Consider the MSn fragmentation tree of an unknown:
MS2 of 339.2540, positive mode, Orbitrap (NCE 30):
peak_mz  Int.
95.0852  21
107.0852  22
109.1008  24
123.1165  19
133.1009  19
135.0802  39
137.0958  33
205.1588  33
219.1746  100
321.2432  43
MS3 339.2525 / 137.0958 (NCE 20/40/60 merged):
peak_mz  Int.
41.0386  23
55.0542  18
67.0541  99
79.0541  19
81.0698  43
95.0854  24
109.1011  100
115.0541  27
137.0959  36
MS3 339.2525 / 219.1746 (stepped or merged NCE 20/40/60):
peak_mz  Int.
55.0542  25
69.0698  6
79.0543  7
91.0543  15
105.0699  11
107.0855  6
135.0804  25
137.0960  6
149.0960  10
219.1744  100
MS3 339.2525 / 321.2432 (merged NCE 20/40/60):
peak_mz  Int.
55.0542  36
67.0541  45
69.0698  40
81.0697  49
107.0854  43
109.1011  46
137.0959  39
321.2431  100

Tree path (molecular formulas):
C20H35O4+, minus C11H22O3 gives C9H13O+
C20H35O4+, minus C5H12O3 gives C15H23O+
C20H35O4+, minus H2O gives C20H33O3+
1. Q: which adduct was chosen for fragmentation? [M+H]+
2. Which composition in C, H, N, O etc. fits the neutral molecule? C20H34O4
3. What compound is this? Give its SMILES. CC1=CC(=O)C2C(C)(C)CCCC2(C)C1CCC(C)(O)C(O)CO
